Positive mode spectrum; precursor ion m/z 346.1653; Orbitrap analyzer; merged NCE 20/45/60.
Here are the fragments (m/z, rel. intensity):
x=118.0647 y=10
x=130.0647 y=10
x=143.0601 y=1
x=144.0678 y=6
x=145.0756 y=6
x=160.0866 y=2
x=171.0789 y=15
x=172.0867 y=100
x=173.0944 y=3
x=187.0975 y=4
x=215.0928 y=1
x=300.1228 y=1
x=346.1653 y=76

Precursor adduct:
[M+H]+
Which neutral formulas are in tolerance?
C12H29ClN3O4P (-1.2 ppm), C12H20F5N5O (-2.3 ppm), C20H19N5O (-2.7 ppm), C14H24ClN5O3 (+3.6 ppm); 24 CHNOPSFCl formulas within 5 ppm
Formula:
C20H19N5O
Main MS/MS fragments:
172.0867 C10H10N3+, 171.0789 C10H9N3+, 130.0647 C9H8N+
What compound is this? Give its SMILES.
Cn1nccc1-c1ccc(CNC(=O)Cn2ccc3ccccc32)cn1
